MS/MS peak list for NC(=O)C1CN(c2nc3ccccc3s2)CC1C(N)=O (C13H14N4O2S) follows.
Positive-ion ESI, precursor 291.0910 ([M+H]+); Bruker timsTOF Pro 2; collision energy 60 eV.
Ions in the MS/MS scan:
77.0387  7; 92.0497  4; 96.0447  4; 109.0109  50; 119.0605  4; 124.0215  7; 134.0060  4; 135.0140  16; 136.0218  100; 138.0176  4; 151.0327  22; 163.0327  55
